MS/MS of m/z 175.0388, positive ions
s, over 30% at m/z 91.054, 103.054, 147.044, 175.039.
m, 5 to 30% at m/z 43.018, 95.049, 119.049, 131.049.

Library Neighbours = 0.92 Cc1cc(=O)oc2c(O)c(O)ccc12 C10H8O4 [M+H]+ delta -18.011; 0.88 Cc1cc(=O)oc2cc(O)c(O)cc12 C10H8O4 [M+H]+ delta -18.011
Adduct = [M+H-H2O]+
Candidate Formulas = C8H10F2OS (+0.2 ppm), C10H8O4 (-0.9 ppm), C5H9ClN4O2 (+3.6 ppm)
Formula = C10H8O4
Smiles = O=C(O)c1oc2ccccc2c1CO
Instrument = Orbitrap ID-X
Collision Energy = NCE 30
